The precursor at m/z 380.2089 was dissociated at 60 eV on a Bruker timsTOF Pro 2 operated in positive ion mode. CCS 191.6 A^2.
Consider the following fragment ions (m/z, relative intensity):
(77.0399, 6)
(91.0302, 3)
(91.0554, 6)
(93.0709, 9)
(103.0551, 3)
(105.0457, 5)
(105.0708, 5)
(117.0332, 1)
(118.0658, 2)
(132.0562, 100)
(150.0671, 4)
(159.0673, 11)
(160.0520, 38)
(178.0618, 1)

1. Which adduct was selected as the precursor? [M+H]+
2. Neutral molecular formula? C21H25N5O2
3. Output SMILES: Cn1cnc2c(C(=O)NCc3ccccc3CN3CCCC3CO)ccnc21
